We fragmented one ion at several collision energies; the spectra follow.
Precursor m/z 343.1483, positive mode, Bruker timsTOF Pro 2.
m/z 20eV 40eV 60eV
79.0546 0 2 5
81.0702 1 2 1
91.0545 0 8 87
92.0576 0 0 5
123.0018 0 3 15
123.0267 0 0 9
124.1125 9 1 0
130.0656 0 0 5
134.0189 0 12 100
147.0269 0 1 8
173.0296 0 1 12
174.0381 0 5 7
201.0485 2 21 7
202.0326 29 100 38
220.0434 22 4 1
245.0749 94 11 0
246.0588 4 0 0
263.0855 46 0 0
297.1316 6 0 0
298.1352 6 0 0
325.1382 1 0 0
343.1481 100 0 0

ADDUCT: [M+H]+
FRAGMENTS: 263.0855 C13H15N2O2S+; 245.0749 C13H13N2OS+; 220.0434 C11H10NO2S+; 202.0326 C11H8NOS+; 201.0485 C11H9N2S+; 173.0296 C10H7NS+; 123.0018 C5H3N2S+; 91.0545 C7H7+
FORMULA: C19H22N2O2S
SMILES: O=C(c1csc(Cc2ccccc2)n1)N1CCOCC2(CCC2)C1
NAME: 9-(2-benzyl-1,3-thiazole-4-carbonyl)-6-oxa-9-azaspiro[3.6]decane
